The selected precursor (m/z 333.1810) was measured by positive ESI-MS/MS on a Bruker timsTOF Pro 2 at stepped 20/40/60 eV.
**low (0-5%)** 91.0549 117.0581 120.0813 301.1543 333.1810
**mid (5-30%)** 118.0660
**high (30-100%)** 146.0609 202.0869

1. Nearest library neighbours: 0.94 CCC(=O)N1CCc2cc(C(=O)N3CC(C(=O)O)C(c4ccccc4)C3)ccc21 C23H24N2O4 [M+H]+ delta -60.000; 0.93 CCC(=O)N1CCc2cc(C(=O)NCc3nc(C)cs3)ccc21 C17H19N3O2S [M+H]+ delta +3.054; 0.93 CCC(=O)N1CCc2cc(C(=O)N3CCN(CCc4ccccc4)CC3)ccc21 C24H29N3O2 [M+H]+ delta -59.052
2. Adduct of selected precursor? [M+H]+
3. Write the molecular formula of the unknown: C18H24N2O4
4. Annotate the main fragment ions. 202.0869 C12H12NO2+, 146.0609 C9H8NO+, 118.0660 C8H8N+, 117.0581 C8H7N+, 91.0549 C7H7+
5. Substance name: methyl 3-methyl-3-[(1-propanoyl-2,3-dihydro-1H-indol-5-yl)formamido]butanoate
6. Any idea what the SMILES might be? CCC(=O)N1CCc2cc(C(=O)NC(C)(C)CC(=O)OC)ccc21
